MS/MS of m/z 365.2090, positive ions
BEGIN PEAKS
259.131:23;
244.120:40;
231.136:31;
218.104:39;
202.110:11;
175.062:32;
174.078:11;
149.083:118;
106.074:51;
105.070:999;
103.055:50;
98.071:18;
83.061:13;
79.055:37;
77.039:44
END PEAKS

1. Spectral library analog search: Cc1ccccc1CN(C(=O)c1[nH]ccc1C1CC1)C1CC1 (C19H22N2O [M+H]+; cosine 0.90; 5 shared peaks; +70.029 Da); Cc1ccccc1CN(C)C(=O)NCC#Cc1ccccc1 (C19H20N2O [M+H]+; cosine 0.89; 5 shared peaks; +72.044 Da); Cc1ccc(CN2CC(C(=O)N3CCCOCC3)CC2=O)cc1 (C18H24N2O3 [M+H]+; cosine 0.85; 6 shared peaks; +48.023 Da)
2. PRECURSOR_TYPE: [M+H]+
3. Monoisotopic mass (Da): 364.2012
4. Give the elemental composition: C20H24N6O
5. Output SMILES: Cc1cccc(CN2CCN(C(=O)c3nc4nc(C)cc(C)n4n3)CC2)c1
6. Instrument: Bruker timsTOF Pro 2
7. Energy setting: 40 eV
8. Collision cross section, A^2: 190.7
